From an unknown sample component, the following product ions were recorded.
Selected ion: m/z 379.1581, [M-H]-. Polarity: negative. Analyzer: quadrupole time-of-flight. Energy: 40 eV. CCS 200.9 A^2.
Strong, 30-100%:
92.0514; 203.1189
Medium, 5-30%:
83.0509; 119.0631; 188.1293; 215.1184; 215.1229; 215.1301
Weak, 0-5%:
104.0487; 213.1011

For [M-H]- the neutral molecule weighs 379.1581 + 1.0073 = 380.1654.
Elemental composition C21H21FN4O2 (+1.4 ppm, RDBE 13), picked from 97 formulas within 10 ppm.
Candidate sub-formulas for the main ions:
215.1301 C12H15N4-, loss of C9H5FO2
215.1184 C13H15N2O-, loss of C8H5FN2O
203.1189 C12H15N2O-, loss of C9H5FN2O
104.0487 C7H6N-, loss of C14H14FN3O2
83.0509 C5H7O-, loss of C16H13FN4O
Pieces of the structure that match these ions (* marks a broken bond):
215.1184 *CN1CCCC(C(=O)Nc2ccccc2)C1
203.1189 *N1CCCC(C(=O)Nc2ccccc2)C1
Our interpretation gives 1-{[3-(4-fluorophenyl)-1,2,4-oxadiazol-5-yl]methyl}-N-phenylpiperidine-3-carboxamide (C21H21FN4O2): C(=O)(Nc1ccccc1)C1CCCN(Cc2nc(-c3ccc(F)cc3)no2)C1
